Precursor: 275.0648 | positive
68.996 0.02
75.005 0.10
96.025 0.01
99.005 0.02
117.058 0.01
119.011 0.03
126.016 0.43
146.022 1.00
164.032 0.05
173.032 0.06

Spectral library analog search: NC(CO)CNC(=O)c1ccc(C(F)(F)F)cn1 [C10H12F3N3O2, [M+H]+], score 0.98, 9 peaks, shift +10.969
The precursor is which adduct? [M+H]+
Formulas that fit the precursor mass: C13H13ClF2O2 (+1.1 ppm), C11H9F3N2O3 (+3.6 ppm), C9H11F5N2S (+4.4 ppm); 41 CHNOPSFCl formulas within 10 ppm
Give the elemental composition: C11H9F3N2O3
2D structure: O=C(NC1(C(=O)O)CC1)c1ccc(C(F)(F)F)cn1
Which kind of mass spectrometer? Bruker timsTOF Pro 2
CE: 60 eV
Collision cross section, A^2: 156.3
